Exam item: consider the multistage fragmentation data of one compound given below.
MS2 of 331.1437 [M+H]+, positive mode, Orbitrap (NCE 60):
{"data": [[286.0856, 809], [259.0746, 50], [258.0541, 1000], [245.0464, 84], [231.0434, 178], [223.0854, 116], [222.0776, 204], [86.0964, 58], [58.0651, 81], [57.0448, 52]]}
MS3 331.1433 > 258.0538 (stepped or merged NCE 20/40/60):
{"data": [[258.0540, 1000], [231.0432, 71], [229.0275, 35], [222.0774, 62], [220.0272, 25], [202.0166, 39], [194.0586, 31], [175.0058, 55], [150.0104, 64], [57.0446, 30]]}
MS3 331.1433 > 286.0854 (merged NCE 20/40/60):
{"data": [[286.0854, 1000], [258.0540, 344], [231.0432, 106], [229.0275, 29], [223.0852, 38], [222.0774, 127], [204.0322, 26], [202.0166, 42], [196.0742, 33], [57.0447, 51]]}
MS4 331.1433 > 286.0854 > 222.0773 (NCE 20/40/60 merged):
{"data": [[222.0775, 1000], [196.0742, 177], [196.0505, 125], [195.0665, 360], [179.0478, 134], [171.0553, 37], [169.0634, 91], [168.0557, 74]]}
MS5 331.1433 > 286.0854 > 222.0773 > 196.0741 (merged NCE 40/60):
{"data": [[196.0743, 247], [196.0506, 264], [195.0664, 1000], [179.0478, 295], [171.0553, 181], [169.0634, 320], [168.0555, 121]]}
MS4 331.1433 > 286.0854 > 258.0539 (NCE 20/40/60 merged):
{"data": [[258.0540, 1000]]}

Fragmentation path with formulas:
C16H20ClN6+ -(C4H11N)-> C12H9ClN5+
C16H20ClN6+ -(C2H7N)-> C14H13ClN5+ -(C2H5Cl)-> C12H8N5+ -(CN)-> C11H8N4+
C16H20ClN6+ -(C2H7N)-> C14H13ClN5+ -(C2H4)-> C12H9ClN5+
Question: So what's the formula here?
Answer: C16H19ClN6
Question: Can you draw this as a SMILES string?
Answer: CN(C)CCCNc1ncnc2c1cnn2-c1ccc(Cl)cc1
